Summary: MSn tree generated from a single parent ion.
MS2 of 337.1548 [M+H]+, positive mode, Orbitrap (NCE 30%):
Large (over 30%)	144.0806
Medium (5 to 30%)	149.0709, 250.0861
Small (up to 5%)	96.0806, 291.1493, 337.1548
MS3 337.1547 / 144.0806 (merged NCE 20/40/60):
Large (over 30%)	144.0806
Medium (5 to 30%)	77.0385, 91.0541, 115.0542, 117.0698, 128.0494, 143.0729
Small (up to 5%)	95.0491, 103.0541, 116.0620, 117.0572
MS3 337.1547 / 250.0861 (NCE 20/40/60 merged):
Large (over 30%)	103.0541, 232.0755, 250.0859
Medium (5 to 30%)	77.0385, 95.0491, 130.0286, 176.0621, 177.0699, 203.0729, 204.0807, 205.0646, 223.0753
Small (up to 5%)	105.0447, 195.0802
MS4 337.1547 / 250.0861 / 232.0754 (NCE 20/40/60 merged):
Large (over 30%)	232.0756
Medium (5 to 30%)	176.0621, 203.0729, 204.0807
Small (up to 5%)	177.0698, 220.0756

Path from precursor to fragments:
C20H21N2O3+, minus C10H11NO3 gives C10H10N+
Determine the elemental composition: C20H20N2O3. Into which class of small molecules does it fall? Carboxylic acids and derivatives / Amino acids, peptides, and analogues. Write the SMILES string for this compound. Cc1cc2ccccc2n1CC(=O)NC(Cc1ccccc1)C(=O)O. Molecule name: EiM08-12773.
